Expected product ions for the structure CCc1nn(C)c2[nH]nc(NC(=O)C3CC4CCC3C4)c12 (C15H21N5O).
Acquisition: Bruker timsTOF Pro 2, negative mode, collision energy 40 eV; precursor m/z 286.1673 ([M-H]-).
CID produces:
peak_list:
  119.036: 6  # C5H3N4-
  134.060: 53
  149.083: 100  # C7H9N4-
